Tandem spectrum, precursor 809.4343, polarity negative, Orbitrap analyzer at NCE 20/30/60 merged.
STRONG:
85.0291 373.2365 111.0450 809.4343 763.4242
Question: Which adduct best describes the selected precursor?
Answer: [M+HCOO]-
Question: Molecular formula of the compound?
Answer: C41H64O13
Question: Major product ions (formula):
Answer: 373.2365 C23H33O4-, 111.0450 C6H7O2-, 85.0291 C4H5O2-
Question: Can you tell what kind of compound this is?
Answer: Lipids and lipid-like molecules > Steroids and steroid derivatives > Steroid lactones
Question: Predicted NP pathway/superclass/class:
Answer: Terpenoids > Steroids
Question: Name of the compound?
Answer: digitoxin
Question: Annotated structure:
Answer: CC1OC(OC2C(O)CC(OC3C(O)CC(OC4CCC5(C)C(CCC6C5CCC5(C)C(C7=CC(=O)OC7)CCC65O)C4)OC3C)OC2C)CC(O)C1O
Question: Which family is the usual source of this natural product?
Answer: Plantaginaceae
